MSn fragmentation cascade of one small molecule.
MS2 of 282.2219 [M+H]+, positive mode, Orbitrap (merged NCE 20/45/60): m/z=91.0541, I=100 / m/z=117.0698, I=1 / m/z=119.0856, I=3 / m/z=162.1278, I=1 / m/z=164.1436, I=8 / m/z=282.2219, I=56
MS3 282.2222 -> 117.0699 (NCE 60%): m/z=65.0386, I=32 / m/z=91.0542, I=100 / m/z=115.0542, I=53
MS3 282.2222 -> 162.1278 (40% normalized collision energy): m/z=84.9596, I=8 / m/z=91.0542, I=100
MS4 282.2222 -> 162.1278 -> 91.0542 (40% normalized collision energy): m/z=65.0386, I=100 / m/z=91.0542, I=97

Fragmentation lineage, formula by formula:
C20H28N+ -(C11H19N)-> C9H9+
C20H28N+ -(C9H12)-> C11H16N+ -(C4H9N)-> C7H7+
- Assigned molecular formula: C20H27N
- Deduced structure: CCN(CCCc1ccccc1)CCCc1ccccc1
- Assigned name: Alverine
